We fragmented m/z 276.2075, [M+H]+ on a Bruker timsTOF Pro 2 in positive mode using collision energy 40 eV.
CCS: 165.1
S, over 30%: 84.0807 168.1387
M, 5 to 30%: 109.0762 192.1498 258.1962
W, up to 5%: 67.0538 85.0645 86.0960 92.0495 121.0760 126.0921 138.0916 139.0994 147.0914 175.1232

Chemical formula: C16H25N3O
Structure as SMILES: CCC(C)C(=O)N1CCCC1CNc1cccc(C)n1
